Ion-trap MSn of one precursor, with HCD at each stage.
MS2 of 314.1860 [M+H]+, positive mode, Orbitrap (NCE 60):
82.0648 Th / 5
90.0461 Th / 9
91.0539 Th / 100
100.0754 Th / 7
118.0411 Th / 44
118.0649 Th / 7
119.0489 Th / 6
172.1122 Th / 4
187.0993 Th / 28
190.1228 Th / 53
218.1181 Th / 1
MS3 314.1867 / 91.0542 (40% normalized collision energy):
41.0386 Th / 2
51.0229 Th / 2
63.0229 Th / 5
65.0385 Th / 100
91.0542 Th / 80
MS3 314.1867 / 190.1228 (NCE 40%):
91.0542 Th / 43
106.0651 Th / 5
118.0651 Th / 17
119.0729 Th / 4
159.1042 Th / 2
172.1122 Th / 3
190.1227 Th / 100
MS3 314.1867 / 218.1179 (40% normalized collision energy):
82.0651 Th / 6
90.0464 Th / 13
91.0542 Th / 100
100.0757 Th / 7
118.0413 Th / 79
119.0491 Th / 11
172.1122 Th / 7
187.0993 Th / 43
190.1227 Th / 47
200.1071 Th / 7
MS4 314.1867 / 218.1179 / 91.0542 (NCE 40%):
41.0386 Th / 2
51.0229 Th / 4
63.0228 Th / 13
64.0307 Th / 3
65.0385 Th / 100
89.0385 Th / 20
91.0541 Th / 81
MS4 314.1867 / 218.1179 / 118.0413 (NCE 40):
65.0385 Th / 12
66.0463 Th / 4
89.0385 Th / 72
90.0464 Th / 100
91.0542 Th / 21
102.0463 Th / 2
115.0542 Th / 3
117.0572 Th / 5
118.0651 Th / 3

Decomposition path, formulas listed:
C18H24N3O2+, minus C11H17N3O2 gives C7H7+
C18H24N3O2+, minus C6H8N2O gives C12H16NO+
C18H24N3O2+, minus C5H8N2 gives C13H16NO2+, minus C6H9NO2 gives C7H7+
C18H24N3O2+, minus C5H8N2 gives C13H16NO2+, minus C5H10NO gives C8H6O+
Question: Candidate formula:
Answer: C18H23N3O2
Question: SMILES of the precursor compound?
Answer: Cc1cc(C)n(Cc2ccc(C(=O)N3CCC(CO)C3)cc2)n1
